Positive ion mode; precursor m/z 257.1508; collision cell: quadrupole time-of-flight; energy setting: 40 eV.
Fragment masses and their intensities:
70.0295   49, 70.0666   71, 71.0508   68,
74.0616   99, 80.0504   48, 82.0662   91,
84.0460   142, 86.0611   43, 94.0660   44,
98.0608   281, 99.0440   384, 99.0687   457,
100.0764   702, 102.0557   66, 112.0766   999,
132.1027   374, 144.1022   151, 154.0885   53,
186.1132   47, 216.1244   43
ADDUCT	[M+H]+
FORMULA	C12H20N2O4
GROUPS	amide; methoxy; morpholine
SMILES	COCC1CN(C(=O)C2CN(C(C)=O)C2)CCO1
NAME	1-{3-[2-(methoxymethyl)morpholine-4-carbonyl]azetidin-1-yl}ethan-1-one
